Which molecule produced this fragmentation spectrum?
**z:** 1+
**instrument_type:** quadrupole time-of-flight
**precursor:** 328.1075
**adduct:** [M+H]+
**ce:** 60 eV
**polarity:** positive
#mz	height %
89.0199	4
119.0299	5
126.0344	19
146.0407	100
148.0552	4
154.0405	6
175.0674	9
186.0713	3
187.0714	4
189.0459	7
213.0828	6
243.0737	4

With [M+H]+ as the ion type, we get M = 328.1075 - 1.0073 = 327.1002.
Mass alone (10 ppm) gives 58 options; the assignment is C15H13F4N3O, error +2.3 ppm, RDBE 9.
Interpretation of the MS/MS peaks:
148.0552 C9H7FN+, loss of C6H7F3N2O
146.0407 C6H6F2NO+, loss of C9H8F2N2
126.0344 C9H4N+, loss of C6H10F4N2O
119.0299 C5H5F2O+, loss of C10H9F2N3
89.0199 C4H3F2+, loss of C11H11F2N3O
Parts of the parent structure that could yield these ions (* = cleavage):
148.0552 *c1ccc2ccc(F)cc2n1
126.0344 *c1ccc2ccc(*)nc2c1
Note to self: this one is NC(=O)C1CN(c2ccc3ccc(F)cc3n2)CC1C(F)(F)F, C15H13F4N3O.
Heads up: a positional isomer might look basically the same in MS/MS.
